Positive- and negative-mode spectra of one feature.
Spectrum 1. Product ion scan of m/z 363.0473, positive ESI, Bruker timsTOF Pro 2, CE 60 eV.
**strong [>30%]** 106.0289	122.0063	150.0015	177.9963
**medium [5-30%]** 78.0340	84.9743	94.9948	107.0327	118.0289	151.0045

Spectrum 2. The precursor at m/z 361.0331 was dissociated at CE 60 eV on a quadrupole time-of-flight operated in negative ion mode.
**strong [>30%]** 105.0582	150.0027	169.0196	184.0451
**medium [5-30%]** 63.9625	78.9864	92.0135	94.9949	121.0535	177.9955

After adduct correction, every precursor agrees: 362.0400 from 363.0473 as [M+H]+; 362.0404 from 361.0331 as [M-H]-.
FORMULA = C16H14N2O4S2
FRAGMENTS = from the [M+H]+ precursor, 177.9963 C8H4NO2S+; 150.0015 C7H4NOS+; 122.0063 C6H4NS+
SMILES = Cc1cc(NC(=O)c2csc(-c3ccoc3)n2)ccc1S(C)(=O)=O
